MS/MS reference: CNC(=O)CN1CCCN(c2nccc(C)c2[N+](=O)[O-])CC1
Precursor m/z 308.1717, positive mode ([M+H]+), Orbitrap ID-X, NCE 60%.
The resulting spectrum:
58.065/650
70.065/473
93.057/594
133.063/648
134.071/507
147.091/572
148.087/999
148.099/655
